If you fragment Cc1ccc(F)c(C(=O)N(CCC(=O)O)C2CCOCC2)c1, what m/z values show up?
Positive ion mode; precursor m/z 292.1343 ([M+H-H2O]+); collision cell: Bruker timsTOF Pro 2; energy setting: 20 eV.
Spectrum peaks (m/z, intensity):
peak_mz|rel. int.
67.0540|2
83.0493|20
85.0640|4
110.0596|2
137.0403|100
166.0658|4
168.0820|42
238.1249|2
250.1260|21
292.1348|21
Collision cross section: 163.1
